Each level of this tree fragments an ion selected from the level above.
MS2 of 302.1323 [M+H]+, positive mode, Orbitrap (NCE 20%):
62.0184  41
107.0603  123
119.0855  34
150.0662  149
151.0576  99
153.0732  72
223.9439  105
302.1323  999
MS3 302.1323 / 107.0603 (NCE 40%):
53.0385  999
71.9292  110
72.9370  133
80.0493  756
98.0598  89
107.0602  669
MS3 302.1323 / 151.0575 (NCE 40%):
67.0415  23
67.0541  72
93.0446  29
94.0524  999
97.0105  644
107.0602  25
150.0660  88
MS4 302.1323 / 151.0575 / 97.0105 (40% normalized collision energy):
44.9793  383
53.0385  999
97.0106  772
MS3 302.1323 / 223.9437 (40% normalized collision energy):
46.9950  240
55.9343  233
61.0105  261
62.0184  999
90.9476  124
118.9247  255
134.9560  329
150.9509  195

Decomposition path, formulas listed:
C16H20N3OS+, minus C10H13NOS gives C6H7N2+
C16H20N3OS+, minus C7H9N3O gives C9H11S+, minus C4H6 gives C5H5S+
FORMULA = C16H19N3OS
SMILES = O=C(NCCc1cncnc1)C1(c2cccs2)CCCC1
